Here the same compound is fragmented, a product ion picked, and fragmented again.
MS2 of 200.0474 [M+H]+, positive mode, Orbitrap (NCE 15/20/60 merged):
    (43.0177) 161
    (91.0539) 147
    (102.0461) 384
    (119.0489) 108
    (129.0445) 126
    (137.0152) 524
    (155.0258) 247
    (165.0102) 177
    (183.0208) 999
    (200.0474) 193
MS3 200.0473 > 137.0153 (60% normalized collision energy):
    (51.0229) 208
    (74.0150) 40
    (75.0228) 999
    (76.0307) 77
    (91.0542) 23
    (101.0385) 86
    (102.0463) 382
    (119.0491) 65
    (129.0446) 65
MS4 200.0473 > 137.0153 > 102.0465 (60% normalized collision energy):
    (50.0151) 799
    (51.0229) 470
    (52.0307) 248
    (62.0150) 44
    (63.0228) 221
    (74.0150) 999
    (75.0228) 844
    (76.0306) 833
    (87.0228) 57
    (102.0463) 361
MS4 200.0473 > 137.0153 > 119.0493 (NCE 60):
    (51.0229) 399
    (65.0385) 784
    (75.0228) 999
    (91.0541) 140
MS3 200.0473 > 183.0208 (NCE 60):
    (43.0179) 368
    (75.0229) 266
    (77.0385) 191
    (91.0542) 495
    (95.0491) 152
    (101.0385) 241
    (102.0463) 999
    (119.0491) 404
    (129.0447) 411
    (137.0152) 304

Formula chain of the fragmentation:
C9H11ClNO2+ -(CH5NO2)-> C8H6Cl+ -(Cl)-> C8H6+
C9H11ClNO2+ -(H3N)-> C9H8ClO2+
Q: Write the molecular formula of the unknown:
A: C9H10ClNO2
Q: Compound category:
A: Organic acids and derivatives / Carboxylic acids and derivatives
Q: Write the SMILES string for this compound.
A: Clc1ccccc1C(C)(N)C(=O)O
